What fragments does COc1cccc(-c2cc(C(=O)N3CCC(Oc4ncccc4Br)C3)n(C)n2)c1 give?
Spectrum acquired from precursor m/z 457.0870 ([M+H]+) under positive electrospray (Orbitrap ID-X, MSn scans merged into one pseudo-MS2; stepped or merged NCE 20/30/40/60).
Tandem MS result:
146.060=100% [C9H8NO+] 215.081=97% [C12H11N2O2+] 119.049=32% [C8H7O+] 284.139=31% [C16H18N3O2+] 76.031=20% [C6H4+] 173.955=19% [C5H5BrNO+] 457.087=18% [C21H22BrN4O3+] 89.039=17% [C7H5+] 187.086=16% [C11H11N2O+] 95.049=16% [C6H7O+] 92.026=13% [C6H4O+] 172.063=13% [C10H8N2O+]
